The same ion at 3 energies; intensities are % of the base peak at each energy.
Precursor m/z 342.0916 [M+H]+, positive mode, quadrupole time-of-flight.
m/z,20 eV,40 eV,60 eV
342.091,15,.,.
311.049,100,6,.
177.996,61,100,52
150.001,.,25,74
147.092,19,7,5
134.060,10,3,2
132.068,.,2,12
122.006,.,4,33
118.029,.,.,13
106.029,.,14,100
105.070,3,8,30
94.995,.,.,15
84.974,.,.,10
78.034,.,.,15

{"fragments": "311.049 C16H11N2O3S+; 177.996 C8H4NO2S+; 150.001 C7H4NOS+; 147.092 C9H11N2+; 132.068 C8H8N2+; 122.006 C6H4NS+", "formula": "C17H15N3O3S", "smiles": "CNC(=O)c1ccc(C)c(NC(=O)c2csc(-c3ccoc3)n2)c1"}
